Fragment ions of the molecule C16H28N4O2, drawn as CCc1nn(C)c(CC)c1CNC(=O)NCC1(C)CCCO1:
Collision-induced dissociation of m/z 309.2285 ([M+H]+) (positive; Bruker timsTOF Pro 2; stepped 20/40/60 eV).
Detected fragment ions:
- tall [30-100%]: 151.1236 [C9H15N2+] / 139.1237 [C8H15N2+]
- medium [5-30%]: 123.0922 [C7H11N2+] / 194.1294 [C10H16N3O+] / 309.2291 [C16H29N4O2+] / 136.0996 [C8H12N2+] / 111.0922 [C6H11N2+]
- short [0-5%]: 135.0921 [C8H11N2+] / 137.1074 [C8H13N2+] / 121.0765 [C7H9N2+] / 83.0617 [C4H7N2+] / 109.0773 [C6H9N2+]
CCS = 179.9
